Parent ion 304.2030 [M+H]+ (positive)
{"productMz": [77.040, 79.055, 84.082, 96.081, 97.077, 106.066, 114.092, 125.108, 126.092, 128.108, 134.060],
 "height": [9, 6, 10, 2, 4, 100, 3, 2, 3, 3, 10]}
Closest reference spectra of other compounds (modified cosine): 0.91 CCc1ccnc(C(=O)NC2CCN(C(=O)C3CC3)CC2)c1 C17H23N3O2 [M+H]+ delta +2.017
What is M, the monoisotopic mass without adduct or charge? 303.1947
Candidate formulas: C16H30ClNO2 (-2.6 ppm), C17H25N3O2 (+3.5 ppm), C14H29N3O2S (-7.7 ppm), C22H25N (-9.8 ppm); 12 CHNOPSFCl formulas within 10 ppm
Deduce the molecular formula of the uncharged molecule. C17H25N3O2
Precursor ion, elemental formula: C17H26N3O2+
Key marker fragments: 77.040 = phenyl
Detected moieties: amide, tertiary amine, benzene ring, piperazine
Known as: 4-{[4-(oxan-4-yl)piperazin-1-yl]methyl}benzamide
2D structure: NC(=O)c1ccc(CN2CCN(C3CCOCC3)CC2)cc1
Which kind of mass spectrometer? Bruker timsTOF Pro 2
Energy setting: 60 eV
Collision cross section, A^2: 182.7
